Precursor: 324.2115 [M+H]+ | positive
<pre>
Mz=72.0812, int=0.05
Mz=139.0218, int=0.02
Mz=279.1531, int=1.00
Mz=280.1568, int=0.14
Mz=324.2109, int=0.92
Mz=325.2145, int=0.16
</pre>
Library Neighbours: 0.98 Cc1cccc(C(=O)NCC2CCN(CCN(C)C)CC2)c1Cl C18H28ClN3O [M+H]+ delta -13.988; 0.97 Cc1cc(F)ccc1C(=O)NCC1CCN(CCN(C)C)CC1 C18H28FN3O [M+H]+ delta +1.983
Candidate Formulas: C15H34NO2PS (-1.7 ppm), C17H29N3OS (+3.4 ppm), C14H25N7O2 (-8.5 ppm), C18H30NO2P (+8.7 ppm); 17 CHNOPSFCl formulas within 10 ppm
Formula: C17H29N3OS
Precursor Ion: C17H30N3OS+
Rdbe: 5
Groups: amide; tertiary amine; piperidine; thiophene
Smiles: Cc1cc(C(=O)NCC2CCN(CCN(C)C)CC2)c(C)s1
Instrument: Bruker timsTOF Pro 2
Collision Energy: 20 eV
Ccs: 180.4
